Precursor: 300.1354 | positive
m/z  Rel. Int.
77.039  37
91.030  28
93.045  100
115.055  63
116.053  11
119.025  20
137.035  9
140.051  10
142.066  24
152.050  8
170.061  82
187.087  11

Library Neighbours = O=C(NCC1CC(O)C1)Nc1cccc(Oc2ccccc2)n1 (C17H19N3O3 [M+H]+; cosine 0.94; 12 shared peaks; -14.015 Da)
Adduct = [M+H]+
Candidate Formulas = C9H23ClN5O2P (+1.1 ppm), C16H17N3O3 (+3.8 ppm), C14H19F2N3S (+4.5 ppm), C8H21N5O5S (+6.0 ppm), C11H18ClN7O (+6.6 ppm); 31 CHNOPSFCl formulas within 10 ppm
Formula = C16H17N3O3
Rdbe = 10
Smiles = c1(Oc2cccc(NC(=O)NC3CC(O)C3)n2)ccccc1
Instrument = Bruker timsTOF Pro 2
Collision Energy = 60 eV
